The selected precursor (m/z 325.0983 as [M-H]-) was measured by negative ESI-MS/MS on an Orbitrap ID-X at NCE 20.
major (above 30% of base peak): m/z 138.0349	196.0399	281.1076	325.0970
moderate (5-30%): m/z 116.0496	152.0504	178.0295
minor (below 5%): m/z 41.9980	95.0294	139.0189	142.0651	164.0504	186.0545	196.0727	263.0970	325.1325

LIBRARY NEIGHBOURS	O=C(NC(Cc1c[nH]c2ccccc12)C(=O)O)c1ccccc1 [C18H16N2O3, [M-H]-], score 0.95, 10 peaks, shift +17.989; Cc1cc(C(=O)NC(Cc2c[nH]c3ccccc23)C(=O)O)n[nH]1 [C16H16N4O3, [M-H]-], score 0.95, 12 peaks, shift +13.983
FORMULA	C18H15FN2O3
FRAGMENTS	281.1076 C17H14FN2O-, 196.0399 C12H6NO2-, 116.0496 C8H6N-
RDBE	12
CLASS	Benzenoids > Benzene and substituted derivatives > Benzoic acids and derivatives
SMILES	O=C(NC(Cc1c[nH]c2ccccc12)C(=O)O)c1ccc(F)cc1
